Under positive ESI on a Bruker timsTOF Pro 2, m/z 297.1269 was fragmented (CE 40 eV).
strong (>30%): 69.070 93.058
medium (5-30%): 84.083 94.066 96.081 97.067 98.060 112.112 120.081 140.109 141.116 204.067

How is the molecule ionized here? [M+H]+. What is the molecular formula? C14H20N2O3S. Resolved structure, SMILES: CC(C(=O)NCCS(=O)(=O)Nc1ccccc1)C1CC1. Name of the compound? 2-cyclopropyl-N-[2-(phenylsulfamoyl)ethyl]propanamide.
